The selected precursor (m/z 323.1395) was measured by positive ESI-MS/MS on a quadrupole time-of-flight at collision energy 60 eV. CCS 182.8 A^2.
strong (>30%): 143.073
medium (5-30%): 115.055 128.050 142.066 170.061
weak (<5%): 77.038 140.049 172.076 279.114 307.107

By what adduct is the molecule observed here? [M+H]+
Formula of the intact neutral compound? C19H18N2O3
Write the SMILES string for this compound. COc1ccc(NC(=O)c2ccc3nc(C)ccc3c2)cc1CO
